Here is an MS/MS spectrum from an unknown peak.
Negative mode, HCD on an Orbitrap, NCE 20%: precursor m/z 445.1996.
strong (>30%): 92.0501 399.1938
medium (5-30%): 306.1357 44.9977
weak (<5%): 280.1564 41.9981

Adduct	[M+HCOO]-
Neutral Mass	400.2012
Precursor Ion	C24H25N6O3-
Fragments	399.1938 C23H23N6O-; 306.1357 C17H16N5O-; 280.1564 C16H18N5-; 92.0501 C6H6N-
Neutral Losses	CH2O2 (formic acid from the adduct) to 399.1938
Diagnostic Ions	41.9981 = cyanate
Formula	C23H24N6O
Rdbe	15
Groups	urea, benzene ring, pyridine, pyrrolidine, pyrimidine
Smiles	c1ccncc1-c1nc2c(c(NC3CCN(C(=O)Nc4ccccc4)C3)n1)CCC2
